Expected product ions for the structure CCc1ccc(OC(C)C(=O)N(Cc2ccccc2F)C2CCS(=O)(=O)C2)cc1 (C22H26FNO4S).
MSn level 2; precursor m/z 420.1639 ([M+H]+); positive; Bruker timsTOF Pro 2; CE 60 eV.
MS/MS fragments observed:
low abundance, up to 5%:
91.055, 107.050, 124.057, 135.082, 165.071, 183.061
less abundant, 5 to 30%:
77.040, 79.056, 83.030, 93.071, 103.055, 105.071, 121.066, 123.061, 149.097
abundant, over 30%:
109.046
Collision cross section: 198.4
